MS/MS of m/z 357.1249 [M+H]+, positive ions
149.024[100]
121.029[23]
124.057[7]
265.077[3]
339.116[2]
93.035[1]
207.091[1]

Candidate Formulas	C10H20N4O10 (-0.9 ppm), C19H17FN2O4 (+1.1 ppm), C16H24ClF3OS (-3.4 ppm), C12H20N8OS2 (-7.1 ppm), C14H15F3N6O2 (-9.1 ppm); 102 CHNOPSFCl formulas within 10 ppm
Formula	C19H17FN2O4
Fragments	124.057 C7H7FN+; 121.029 C7H5O2+
Smiles	CN(C(=O)c1cccc(C(=O)O)c1)C1CCN(c2ccccc2F)C1=O
Instrument	Bruker timsTOF Pro 2
Collision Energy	40 eV
Ccs	185.2
